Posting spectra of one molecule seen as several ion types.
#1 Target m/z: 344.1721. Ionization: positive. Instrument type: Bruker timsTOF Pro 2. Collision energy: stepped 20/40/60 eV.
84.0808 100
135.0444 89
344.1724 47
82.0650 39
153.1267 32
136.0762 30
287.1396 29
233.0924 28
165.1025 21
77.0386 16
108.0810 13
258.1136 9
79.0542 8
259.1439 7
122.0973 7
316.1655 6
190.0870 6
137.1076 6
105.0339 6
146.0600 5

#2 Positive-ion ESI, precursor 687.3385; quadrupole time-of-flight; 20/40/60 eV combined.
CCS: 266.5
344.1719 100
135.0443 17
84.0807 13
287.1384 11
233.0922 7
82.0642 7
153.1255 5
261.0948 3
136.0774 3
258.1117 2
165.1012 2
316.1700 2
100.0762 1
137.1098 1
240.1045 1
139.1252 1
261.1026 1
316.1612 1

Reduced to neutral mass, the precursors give 343.1648 from 344.1721 as [M+H]+, 343.1656 from 687.3385 as [2M+H]+.
FORMULA: C17H21N5O3
FRAGMENTS: from the [M+H]+ precursor, 136.0762 C8H10NO+; 135.0444 C8H7O2+; 84.0808 C5H10N+; 82.0650 C5H8N+; 77.0386 C6H5+
SMILES: Cc1c(C(=O)NCc2cccc3c2OCO3)nnn1C1CCNCC1
